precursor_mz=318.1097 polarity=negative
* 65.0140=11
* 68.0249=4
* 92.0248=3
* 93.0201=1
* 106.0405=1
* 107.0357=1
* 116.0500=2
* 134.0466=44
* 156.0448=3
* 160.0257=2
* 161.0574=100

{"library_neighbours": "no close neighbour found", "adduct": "[M-H]-", "neutral_mass": "319.1182", "formula": "C16H13N7O", "fragments": "161.0574 C6H5N6-, 156.0448 C10H6NO-, 68.0249 C2H2N3-", "smiles": "O=C(Cn1ccc2ccccc21)Nc1cc(-n2cncn2)ncn1", "instrument": "Orbitrap ID-X", "collision_energy": "NCE 60%"}
